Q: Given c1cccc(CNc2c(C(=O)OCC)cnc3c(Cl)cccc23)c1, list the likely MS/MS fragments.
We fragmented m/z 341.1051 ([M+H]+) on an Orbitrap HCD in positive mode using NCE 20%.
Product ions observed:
major, >30%	341.1048 [C19H18ClN2O2+]
moderate, 5-30%	313.0738 [C17H14ClN2O2+]
minor, <5%	91.0539 [C7H7+]
